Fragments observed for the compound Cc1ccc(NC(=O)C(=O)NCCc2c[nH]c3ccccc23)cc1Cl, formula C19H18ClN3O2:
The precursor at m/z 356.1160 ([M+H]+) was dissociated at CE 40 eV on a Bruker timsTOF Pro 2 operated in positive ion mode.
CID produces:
#	mz	relative abundance	ion
1	115.0549	2	C9H7+
2	117.0702	7
3	127.0546	3	C10H7+
4	143.0732	6	C10H9N+
5	144.0814	100	C10H10N+
6	169.0764	4	C11H9N2+
Collision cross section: 188.0
